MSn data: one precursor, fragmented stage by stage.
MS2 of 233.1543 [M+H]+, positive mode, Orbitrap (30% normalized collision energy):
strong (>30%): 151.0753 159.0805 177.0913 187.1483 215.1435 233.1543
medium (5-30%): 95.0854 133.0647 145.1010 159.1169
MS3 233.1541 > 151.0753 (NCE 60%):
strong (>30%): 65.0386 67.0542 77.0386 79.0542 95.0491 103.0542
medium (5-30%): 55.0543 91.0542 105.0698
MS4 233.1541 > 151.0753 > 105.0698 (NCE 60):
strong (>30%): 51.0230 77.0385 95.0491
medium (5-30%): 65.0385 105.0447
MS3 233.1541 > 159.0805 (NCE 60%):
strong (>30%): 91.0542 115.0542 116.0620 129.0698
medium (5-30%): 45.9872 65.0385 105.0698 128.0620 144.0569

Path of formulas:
C15H21O2+ -(C6H10)-> C9H11O2+ -(CH2O2)-> C8H9+
C15H21O2+ -(C4H10O)-> C11H11O+
Q: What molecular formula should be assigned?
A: C15H20O2
Q: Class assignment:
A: Lipids and lipid-like molecules > Prenol lipids > Terpene lactones
Q: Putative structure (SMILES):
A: O1C(=O)C(C)=C2CC3C(=C)CCCC3(C)CC12
Q: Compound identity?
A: Atractylenolide II
